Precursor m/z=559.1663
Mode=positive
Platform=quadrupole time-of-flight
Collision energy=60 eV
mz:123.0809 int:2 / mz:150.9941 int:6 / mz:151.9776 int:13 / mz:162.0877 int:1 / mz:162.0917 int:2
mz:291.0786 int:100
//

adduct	[2M+Na]+
neutral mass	268.0882
precursor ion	C24H32N4NaO6S2+
fragments	150.9941 C4H4N2NaOS+
formula	C12H16N2O3S
rdbe	6
groups	carboxylic acid; amide; thiazole
smiles	O=C(NC1CCCCCC1C(=O)O)c1cscn1
